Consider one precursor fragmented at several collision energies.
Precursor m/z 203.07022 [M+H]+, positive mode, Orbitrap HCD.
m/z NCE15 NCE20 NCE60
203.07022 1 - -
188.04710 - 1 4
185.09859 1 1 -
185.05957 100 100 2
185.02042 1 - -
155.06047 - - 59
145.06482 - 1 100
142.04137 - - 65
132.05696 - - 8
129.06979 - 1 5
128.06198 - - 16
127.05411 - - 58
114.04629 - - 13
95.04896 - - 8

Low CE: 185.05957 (C12H9O2+) most intense. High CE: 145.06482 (C10H9O+) most intense.
Q: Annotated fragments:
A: 185.05957 C12H9O2+, 145.06482 C10H9O+, 142.04137 C10H6O+, 128.06198 C10H8+, 127.05411 C10H7+, 114.04629 C9H6+
Q: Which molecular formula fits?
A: C12H10O3
Q: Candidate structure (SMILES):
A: COc1cc2ccccc2cc1C(=O)O
Q: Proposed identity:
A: 3-Methoxy-2-naphthoic acid
